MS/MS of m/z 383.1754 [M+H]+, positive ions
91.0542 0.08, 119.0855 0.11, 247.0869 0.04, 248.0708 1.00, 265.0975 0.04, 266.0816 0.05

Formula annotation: C25H22N2O2. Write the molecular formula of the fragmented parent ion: C25H23N2O2+. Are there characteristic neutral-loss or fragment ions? 91.0542 = benzyl/tropylium. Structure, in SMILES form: CCC(NC(=O)c1c(O)c(-c2ccccc2)nc2ccccc12)c1ccccc1. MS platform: Orbitrap ID-X. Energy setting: NCE 30.
